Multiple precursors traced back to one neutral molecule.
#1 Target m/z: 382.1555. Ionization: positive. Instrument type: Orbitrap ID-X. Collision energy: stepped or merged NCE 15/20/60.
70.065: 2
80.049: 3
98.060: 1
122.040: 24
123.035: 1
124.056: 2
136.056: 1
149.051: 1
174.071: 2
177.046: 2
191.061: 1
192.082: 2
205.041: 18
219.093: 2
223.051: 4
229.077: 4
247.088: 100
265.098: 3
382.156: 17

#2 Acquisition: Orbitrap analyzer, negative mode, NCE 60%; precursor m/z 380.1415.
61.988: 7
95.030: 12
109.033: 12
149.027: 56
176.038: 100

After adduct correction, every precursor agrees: 381.1482 from 382.1555 as [M+H]+; 381.1488 from 380.1415 as [M-H]-.
1. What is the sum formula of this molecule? C21H20FN3O3
2. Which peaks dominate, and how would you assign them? from the [M-H]- precursor, 95.030 C6H4F-
3. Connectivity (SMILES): CCCOc1cn(-c2ccc(F)cc2)nc1C(=O)Nc1cccc(C(C)=O)c1
